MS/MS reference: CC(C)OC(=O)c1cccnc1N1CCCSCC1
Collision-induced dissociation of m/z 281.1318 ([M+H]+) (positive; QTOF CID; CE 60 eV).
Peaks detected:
moderate:
165.012 [C7H5N2OS+] 161.071 [C9H9N2O+] 133.077 [C8H9N2+] 131.061 [C8H7N2+] 121.041 [C6H5N2O+] 119.061 [C7H7N2+] 93.046
intense:
147.056 [C8H7N2O+] 133.040 [C7H5N2O+] 106.029 [C6H4NO+] 92.050 78.034 [C5H4N+]
Collision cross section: 163.4
